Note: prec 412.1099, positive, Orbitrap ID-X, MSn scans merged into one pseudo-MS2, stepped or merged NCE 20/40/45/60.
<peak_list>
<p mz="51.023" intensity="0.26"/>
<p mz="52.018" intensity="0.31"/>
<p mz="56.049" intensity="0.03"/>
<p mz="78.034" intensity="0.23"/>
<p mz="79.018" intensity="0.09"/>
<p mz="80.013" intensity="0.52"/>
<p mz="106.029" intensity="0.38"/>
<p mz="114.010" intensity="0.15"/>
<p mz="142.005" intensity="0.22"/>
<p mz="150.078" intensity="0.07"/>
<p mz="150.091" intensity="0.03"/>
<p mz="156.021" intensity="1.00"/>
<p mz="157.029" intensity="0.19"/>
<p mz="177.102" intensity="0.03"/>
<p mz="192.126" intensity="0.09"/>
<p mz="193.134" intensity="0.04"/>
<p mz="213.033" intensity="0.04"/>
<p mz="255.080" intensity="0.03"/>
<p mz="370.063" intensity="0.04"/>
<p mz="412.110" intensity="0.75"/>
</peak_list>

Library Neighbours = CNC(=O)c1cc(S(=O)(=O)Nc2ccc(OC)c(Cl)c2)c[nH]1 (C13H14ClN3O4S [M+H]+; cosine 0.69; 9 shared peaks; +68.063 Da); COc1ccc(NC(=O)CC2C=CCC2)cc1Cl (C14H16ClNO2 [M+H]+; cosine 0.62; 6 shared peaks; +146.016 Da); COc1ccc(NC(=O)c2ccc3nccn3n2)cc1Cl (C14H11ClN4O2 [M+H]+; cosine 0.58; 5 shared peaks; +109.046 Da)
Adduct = [M+H]+
Formula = C18H22ClN3O4S
Precursor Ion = C18H23ClN3O4S+
Fragments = 156.021 C7H7ClNO+, 106.029 C6H4NO+, 52.018 C3H2N+
Groups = lactam; methoxy; aniline nitrogen; sulfonamide; benzene ring; aryl chloride
Smiles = COc1ccc(NS(=O)(=O)c2cc3n(c2)CCCN(C(C)C)C3=O)cc1Cl
Name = N-(3-CHLORO-4-METHOXYPHENYL)-1-OXO-2-(PROPAN-2-YL)-1H,2H,3H,4H,5H-PYRROLO[1,2-A][1,4]DIAZEPINE-8-SULFONAMIDE
